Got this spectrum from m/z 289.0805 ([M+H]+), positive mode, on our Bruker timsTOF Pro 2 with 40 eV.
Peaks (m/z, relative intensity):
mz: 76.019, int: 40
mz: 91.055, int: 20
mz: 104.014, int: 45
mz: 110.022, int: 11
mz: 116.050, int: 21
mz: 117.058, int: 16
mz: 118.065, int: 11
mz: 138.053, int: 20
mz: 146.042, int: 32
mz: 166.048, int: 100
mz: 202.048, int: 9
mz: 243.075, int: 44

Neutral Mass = 288.0722
Precursor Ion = C12H12F3N2O3+
Fragments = 243.075 C11H10F3N2O+, 166.048 C6H7F3NO+, 104.014 C6H2NO+
Neutral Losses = CH2O2 (formic acid (or H2O + CO)) to 243.075
Formula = C12H11F3N2O3
Rdbe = 7
Groups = carboxylic acid; amide; pyridine; trifluoromethyl
Smiles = C=CCN(CC(F)(F)F)C(=O)c1ccnc(C(=O)O)c1
Name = 4-[(prop-2-en-1-yl)(2,2,2-trifluoroethyl)carbamoyl]pyridine-2-carboxylic acid
